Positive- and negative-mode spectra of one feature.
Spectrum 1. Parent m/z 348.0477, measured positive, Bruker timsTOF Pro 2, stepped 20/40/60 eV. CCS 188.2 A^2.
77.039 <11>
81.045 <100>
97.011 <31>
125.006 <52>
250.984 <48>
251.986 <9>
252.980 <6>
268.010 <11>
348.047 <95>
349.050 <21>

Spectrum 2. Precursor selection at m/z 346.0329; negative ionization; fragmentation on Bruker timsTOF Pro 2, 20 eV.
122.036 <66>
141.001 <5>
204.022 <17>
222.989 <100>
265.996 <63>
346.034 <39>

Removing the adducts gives 347.0404 from 348.0477 as [M+H]+, 347.0402 from 346.0329 as [M-H]-.
{"formula": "C15H13N3O3S2", "fragments": "from the [M-H]- precursor, 265.996 C11H8NO3S2-, 222.989 C10H7O2S2-, 141.001 C6H5O2S-, 122.036 C5H4N3O-", "name": "5-(benzenesulfonyl)-N-[(1H-imidazol-2-yl)methyl]thiophene-2-carboxamide", "smiles": "O=C(NCc1ncc[nH]1)c1ccc(S(=O)(=O)c2ccccc2)s1"}
